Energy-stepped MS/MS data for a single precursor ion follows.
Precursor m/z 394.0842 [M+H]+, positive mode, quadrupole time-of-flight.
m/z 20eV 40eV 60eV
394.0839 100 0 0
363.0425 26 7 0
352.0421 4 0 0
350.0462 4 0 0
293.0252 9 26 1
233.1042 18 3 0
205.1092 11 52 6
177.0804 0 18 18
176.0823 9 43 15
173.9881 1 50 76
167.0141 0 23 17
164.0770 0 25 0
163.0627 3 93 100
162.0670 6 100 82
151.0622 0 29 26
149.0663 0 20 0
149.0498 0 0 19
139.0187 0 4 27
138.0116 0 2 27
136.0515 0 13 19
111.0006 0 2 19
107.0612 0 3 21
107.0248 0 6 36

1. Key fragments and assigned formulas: 363.0425 C16H13Cl2N4O2+, 205.1092 C10H13N4O+, 176.0823 C9H10N3O+, 173.9881 C7H6Cl2N+, 162.0670 C8H8N3O+, 151.0622 C6H7N4O+, 138.0116 C7H5ClN+, 111.0006 C6H4Cl+
2. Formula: C17H17Cl2N5O2
3. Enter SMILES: CCCN(CC(=O)Nc1ccc(Cl)cc1Cl)c1ncnc2onc(C)c12
